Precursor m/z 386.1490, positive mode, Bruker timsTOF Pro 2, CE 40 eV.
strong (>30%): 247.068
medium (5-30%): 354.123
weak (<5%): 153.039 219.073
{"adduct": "[M+H]+", "formula": "C18H19F4N3O2", "precursor_ion": "C18H20F4N3O2+", "fragments": "354.123 C17H16F4N3O+, 247.068 C13H9F2N2O+", "rdbe": "9", "smiles": "COCCN(CC(F)F)C(=O)c1nn(-c2ccc(F)c(F)c2)c2c1CCC2"}
